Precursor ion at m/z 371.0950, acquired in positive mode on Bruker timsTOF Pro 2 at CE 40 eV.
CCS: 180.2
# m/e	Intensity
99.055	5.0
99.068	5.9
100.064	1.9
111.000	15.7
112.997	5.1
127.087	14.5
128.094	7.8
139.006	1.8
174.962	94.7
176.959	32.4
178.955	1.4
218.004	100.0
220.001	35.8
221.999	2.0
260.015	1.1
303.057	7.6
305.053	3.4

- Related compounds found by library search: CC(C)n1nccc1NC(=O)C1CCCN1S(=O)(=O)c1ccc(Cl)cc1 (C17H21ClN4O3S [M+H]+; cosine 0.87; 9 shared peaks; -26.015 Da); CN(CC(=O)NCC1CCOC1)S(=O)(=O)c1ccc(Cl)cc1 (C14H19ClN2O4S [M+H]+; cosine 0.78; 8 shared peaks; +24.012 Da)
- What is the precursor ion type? [M+H]+
- Top-ranked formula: C15H19ClN4O3S
- Interpreted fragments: 218.004 C8H9ClNO2S+, 174.962 C6H4ClO2S+, 128.094 C6H12N2O+, 127.087 C6H11N2O+, 111.000 C6H4Cl+
- Proposed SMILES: CN(CC(=O)NCCCn1ccnc1)S(=O)(=O)c1ccc(Cl)cc1
